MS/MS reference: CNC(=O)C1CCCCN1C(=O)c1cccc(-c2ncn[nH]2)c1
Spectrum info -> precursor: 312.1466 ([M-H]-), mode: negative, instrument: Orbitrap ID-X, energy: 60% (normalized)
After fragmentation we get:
[41.9981, 11]
[97.0513, 10]
[143.0484, 38]
[144.0562, 100]
[169.0513, 13]
[172.0511, 12]
[184.0147, 21]
[251.0932, 16]
[253.1090, 51]
[255.1242, 11]
